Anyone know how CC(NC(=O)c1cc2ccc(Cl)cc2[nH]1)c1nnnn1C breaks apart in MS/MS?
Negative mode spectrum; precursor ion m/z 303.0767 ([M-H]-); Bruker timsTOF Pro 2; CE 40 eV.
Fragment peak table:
- ABUNDANT (over 30%): 150.012 [C8H5ClN-]
- LESS ABUNDANT (5 to 30%): 114.035 [C8H4N-]	175.007 [C9H4ClN2-]	219.033 [C11H8ClN2O-]	245.037 [C10H6ClN6-]
- LOW ABUNDANCE (up to 5%): 149.003 [C8H4ClN-]	260.060
Collision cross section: 170.5
